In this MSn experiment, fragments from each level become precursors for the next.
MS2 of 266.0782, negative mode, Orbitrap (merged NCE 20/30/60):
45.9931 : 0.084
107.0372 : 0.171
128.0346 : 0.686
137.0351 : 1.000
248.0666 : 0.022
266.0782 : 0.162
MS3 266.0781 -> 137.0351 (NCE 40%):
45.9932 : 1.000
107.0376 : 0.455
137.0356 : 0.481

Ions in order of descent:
C11H12N3O5- -(C5H7NO3)-> C6H5N2O2-
{"adduct": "[M-H]-", "formula": "C11H13N3O5", "smiles": "c1cc([N+](=O)[O-])ccc1NC(=O)CCC(N)C(=O)O"}
